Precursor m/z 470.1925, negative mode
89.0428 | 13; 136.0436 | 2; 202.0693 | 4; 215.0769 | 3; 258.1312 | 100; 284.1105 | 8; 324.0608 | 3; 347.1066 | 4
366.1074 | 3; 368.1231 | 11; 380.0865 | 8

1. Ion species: [M-H]-
2. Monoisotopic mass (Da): 471.1999
3. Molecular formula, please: C27H34ClNO2S
4. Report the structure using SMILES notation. CC(C)c1ccc2c(c1)c(SC(C)(C)C)c(CC(C)(C)C(=O)O)n2Cc1ccc(Cl)cc1
5. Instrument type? Orbitrap ID-X
6. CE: NCE 60%
